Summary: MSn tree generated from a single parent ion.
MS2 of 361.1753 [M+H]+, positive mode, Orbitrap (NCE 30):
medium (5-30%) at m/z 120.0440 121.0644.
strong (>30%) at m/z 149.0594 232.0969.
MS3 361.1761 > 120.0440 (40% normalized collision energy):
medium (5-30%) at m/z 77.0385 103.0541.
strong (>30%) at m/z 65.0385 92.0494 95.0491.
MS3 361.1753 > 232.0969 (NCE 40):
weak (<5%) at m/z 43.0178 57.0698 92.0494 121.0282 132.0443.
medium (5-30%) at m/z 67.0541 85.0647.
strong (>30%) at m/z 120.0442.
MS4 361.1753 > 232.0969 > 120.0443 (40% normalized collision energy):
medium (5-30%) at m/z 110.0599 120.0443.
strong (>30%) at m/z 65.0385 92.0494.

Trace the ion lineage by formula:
C19H25N2O5+ -(C12H19NO4)-> C7H6NO+
C19H25N2O5+ -(C6H11NO2)-> C13H14NO3+ -(C6H8O2)-> C7H6NO+
Deduce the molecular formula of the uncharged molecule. C19H24N2O5
Deduced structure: c1(C(=O)N2CCC(C(=O)O)CC2)ccc(NC(=O)C2CCCOC2)cc1
Give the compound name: 1-[4-(oxane-3-amido)benzoyl]piperidine-4-carboxylic acid
